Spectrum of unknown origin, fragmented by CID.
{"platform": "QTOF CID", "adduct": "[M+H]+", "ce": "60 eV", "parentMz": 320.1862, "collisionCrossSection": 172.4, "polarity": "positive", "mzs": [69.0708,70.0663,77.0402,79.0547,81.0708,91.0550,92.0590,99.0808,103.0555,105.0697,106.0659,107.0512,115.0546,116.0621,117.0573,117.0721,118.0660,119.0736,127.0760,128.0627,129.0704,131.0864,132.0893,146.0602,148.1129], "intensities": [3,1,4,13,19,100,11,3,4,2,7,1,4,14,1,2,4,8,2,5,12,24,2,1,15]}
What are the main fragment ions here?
148.1129 C10H14N+, 131.0864 C10H11+, 129.0704 C10H9+, 119.0736 C8H9N+, 116.0621 C9H8+, 91.0550 C7H7+, 81.0708 C6H9+, 79.0547 C6H7+
What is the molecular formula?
C18H25NO4
Structure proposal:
c1ccccc1C(CC)(CNC(=O)C1CCOC(C)C1)C(=O)O
